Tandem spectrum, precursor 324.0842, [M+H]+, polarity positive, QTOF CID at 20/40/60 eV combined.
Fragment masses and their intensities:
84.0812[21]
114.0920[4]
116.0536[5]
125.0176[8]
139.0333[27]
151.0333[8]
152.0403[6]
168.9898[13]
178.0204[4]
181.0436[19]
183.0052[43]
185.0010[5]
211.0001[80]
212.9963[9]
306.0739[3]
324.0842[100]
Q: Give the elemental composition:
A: C14H17N3O2S2
Q: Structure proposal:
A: O=c1cc(CSC2CCCCNC2=O)nc2scc(C)n12
Q: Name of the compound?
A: 3-[({3-methyl-5-oxo-5H-[1,3]thiazolo[3,2-a]pyrimidin-7-yl}methyl)sulfanyl]azepan-2-one
